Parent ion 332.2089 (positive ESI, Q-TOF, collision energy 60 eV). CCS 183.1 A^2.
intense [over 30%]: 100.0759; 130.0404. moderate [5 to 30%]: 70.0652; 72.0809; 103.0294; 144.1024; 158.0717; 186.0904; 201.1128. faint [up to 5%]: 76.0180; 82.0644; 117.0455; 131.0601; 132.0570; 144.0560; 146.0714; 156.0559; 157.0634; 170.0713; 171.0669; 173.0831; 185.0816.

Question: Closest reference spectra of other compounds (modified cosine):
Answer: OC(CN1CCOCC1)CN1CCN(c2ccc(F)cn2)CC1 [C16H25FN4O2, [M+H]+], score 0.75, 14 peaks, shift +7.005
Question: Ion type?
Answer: [M+H]+
Question: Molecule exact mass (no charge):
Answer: 331.2008
Question: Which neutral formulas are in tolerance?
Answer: C14H26FN5O3 (-1.0 ppm), C17H25N5O2 (+2.4 ppm), C11H27F2N5O4 (-4.5 ppm), C16H29NO6 (+6.4 ppm), C14H29N5O2S (-7.8 ppm); 17 CHNOPSFCl formulas within 10 ppm
Question: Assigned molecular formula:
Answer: C17H25N5O2
Question: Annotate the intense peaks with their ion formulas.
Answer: 201.1128 C11H13N4+; 158.0717 C9H8N3+; 144.1024 C7H14NO2+; 130.0404 C7H4N3+; 103.0294 C6H3N2+; 100.0759 C5H10NO+; 72.0809 C4H10N+; 70.0652 C4H8N+
Question: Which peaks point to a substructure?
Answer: 100.0759 = methylene-morpholinium
Question: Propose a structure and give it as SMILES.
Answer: N#Cc1ccc(N2CCN(CC(O)CN3CCOCC3)CC2)cn1
